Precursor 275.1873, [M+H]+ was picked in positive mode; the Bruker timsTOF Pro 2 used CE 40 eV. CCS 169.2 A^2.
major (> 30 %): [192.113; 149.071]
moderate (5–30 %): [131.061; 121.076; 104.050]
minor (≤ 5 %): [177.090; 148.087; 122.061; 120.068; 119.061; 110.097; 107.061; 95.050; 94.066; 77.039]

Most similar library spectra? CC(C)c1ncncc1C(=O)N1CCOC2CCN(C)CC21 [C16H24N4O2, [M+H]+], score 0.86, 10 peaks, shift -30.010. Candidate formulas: C12H23FN4O2 (-1.8 ppm), C15H22N4O (+2.4 ppm), C15H30S2 (+4.1 ppm), C14H27ClN2O (-4.3 ppm), C12H26N4OS (-9.9 ppm); 9 CHNOPSFCl formulas within 10 ppm. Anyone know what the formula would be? C15H22N4O. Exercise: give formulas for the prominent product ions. 192.113 C10H14N3O+, 149.071 C8H9N2O+, 131.061 C8H7N2+, 121.076 C7H9N2+, 104.050 C7H6N+, 94.066 C6H8N+. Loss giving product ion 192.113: C5H9N. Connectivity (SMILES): CC(C)c1ncncc1C(=O)NCCN1CC=CCC1.
